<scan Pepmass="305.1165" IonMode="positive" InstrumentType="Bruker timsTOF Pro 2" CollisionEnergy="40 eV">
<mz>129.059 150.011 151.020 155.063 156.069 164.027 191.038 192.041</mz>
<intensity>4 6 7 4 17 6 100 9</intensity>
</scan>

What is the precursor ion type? [M+H]+
Determine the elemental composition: C15H17ClN4O
Predicted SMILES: c1(-n2ccc(CN3CCNC(=O)CC3)n2)ccc(Cl)cc1
Structure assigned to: 1-{[1-(4-chlorophenyl)-1H-pyrazol-3-yl]methyl}-1,4-diazepan-5-one
